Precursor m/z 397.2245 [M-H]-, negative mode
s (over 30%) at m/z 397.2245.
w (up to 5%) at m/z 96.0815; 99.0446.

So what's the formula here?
C22H30N4O3
Annotate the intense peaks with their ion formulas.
99.0446 C5H7O2-
Structure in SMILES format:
CC(C)c1ccc(Cn2nccc2NC(=O)N2CCOC3(CCCOC3)C2)cc1
Instrument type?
Orbitrap ID-X
Collision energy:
20% (normalized)
